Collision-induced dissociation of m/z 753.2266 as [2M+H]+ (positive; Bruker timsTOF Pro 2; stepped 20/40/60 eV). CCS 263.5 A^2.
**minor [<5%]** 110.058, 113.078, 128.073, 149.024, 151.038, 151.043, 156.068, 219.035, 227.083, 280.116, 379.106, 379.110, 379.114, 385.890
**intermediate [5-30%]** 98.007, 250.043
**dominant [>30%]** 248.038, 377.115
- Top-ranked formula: C18H20N2O5S
- Best-matching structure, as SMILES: COc1cc(C(=O)N2CCC(C(=O)O)CC2)ccc1OCc1cscn1
